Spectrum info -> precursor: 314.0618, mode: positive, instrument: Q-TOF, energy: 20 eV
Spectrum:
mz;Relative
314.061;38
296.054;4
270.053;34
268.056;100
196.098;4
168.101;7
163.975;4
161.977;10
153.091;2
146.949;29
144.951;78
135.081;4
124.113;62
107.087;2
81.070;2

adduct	[M+H]+
formula	C14H16ClNO3S
smiles	O=C(O)C1CC2CCCCC2N1C(=O)c1ccc(Cl)s1
